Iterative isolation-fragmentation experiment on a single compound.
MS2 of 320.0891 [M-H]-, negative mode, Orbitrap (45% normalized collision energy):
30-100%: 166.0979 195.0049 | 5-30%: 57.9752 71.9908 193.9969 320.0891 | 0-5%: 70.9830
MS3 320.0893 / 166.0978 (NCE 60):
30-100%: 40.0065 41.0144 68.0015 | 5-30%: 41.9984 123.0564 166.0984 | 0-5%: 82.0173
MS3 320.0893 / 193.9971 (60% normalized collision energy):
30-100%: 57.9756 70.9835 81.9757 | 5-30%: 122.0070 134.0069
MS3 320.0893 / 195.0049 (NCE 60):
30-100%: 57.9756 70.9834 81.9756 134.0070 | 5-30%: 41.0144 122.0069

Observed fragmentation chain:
C15H18N3OS2-, minus C7H12NO gives C8H6N2S2-
C15H18N3OS2-, minus C7H11NO gives C8H7N2S2-
Assigned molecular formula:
C15H19N3OS2
Resolved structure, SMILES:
Cc1ccc(-c2csc(NC(=O)CCC3CCNC3)n2)s1
